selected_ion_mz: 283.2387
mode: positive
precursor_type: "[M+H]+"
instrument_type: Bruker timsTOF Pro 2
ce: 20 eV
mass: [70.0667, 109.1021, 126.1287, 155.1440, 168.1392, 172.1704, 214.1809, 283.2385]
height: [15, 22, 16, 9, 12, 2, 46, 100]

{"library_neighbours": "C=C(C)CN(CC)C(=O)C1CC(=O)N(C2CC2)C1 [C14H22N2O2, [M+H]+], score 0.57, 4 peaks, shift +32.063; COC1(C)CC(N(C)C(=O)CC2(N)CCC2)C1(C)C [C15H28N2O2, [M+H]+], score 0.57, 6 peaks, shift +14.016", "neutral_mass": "282.2307", "candidate_formulas": "C16H30N2O2 (+2.5 ppm), C9H27FN8O (+7.9 ppm)", "formula": "C16H30N2O2", "smiles": "CCOC1CC(NC(=O)CC2CCCN2)C1(CC)CC"}
